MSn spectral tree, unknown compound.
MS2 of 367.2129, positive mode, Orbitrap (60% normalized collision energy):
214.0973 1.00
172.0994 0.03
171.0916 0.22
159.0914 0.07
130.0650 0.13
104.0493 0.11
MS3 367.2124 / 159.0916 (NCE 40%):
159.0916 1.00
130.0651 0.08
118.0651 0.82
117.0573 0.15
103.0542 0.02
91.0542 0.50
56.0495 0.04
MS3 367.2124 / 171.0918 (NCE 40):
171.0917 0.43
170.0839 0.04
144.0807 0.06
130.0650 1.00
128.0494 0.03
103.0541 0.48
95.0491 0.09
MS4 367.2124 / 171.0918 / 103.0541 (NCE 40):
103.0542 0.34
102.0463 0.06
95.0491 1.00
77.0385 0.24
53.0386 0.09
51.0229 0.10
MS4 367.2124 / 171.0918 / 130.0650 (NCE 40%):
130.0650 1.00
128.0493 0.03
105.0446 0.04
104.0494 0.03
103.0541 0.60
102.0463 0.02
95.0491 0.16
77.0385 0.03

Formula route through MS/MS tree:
C21H27N4O2+, minus C11H16N2O2 gives C10H11N2+
C21H27N4O2+, minus C10H16N2O2 gives C11H11N2+, minus C3H4N2 gives C8H7+
C21H27N4O2+, minus C10H16N2O2 gives C11H11N2+, minus C2H3N gives C9H8N+
1. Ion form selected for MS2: [M+H]+
2. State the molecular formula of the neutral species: C21H26N4O2
3. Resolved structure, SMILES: COC1C2CC3CN(C(=O)NCc4cnc(C)n4-c4ccccc4)C1C3C2
